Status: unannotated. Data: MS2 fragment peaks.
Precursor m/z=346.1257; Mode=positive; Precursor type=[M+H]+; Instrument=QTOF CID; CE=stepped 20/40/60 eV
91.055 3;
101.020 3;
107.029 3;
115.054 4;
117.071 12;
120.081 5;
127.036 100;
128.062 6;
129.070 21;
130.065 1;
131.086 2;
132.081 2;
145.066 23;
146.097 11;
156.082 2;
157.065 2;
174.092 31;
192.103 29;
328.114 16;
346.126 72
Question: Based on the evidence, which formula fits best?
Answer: C19H17F2NO3
Question: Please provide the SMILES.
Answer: O=C(O)C1CN(C(=O)Cc2c(F)cccc2F)CC1c1ccccc1
